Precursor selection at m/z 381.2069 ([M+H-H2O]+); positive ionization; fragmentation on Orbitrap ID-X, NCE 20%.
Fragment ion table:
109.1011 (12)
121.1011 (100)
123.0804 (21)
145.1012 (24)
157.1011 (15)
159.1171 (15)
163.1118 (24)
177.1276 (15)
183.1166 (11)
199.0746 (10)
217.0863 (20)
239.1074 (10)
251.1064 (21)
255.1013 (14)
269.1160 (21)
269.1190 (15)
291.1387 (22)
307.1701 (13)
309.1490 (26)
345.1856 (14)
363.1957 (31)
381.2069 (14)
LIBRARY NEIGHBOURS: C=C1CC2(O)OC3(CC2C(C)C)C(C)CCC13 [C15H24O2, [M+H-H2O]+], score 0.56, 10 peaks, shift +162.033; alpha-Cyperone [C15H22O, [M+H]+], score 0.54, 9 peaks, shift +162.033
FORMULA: C24H30O5
CLASS: Fatty alcohols
SMILES: CC#CCC(C)C(O)C=CC1C(O)CC2Oc3c(CCCC(=O)O)cccc3C21
NAME: beraprost
